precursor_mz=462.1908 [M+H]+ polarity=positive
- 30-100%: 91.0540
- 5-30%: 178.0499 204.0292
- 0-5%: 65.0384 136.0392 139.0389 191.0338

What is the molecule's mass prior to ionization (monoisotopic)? 461.1838. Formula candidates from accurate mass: C25H29F2NO3S (-0.2 ppm), C15H34Cl2N7O3P (-0.6 ppm), C27H27NO6 (-0.7 ppm), C24H28FNO7 (-3.2 ppm), C11H26F6N9O2P (-3.5 ppm); 97 CHNOPSFCl formulas within 5 ppm. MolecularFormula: C27H27NO6. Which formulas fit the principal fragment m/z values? 204.0292 C10H6NO4+, 191.0338 C10H7O4+, 178.0499 C9H8NO3+, 139.0389 C7H7O3+, 136.0392 C7H6NO2+, 91.0540 C7H7+. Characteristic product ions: 91.0540 = benzyl/tropylium. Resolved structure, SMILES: CCCCOc1ccccc1C1C(C(=O)OCc2ccccc2)=C(N)Oc2cc(C)oc(=O)c21. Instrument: Orbitrap ID-X. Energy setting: 60% (normalized).
